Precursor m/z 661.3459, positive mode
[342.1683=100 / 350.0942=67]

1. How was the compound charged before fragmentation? [2M+Na]+
2. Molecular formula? C18H25NO4
3. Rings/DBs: 7
4. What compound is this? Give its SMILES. COC1CC(CO)N(C(=O)COc2ccc3c(c2)CCCC3)C1
5. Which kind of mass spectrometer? Bruker timsTOF Pro 2
6. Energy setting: 40 eV
7. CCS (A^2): 256.6
